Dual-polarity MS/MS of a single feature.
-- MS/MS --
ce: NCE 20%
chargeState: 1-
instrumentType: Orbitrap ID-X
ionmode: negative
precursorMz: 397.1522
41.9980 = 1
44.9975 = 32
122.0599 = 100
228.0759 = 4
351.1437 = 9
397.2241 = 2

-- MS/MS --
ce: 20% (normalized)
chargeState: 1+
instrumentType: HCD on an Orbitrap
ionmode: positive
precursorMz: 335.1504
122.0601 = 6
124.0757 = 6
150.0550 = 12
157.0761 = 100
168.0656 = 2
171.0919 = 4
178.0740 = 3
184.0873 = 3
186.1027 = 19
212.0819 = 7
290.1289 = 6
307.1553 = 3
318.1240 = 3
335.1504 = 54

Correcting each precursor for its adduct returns 352.1540 from 397.1522 as [M+HCOO]-; 352.1537 from 335.1504 as [M+H-H2O]+.
What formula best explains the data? C19H20N4O3. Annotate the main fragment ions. from the [M+H-H2O]+ precursor, 212.0819 C12H10N3O+; 186.1027 C11H12N3+; 157.0761 C10H9N2+; 150.0550 C8H8NO2+; 124.0757 C7H10NO+. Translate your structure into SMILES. C1CCCc2onc(C(=O)NCC(O)c3ccc(-n4cccn4)cc3)c21.
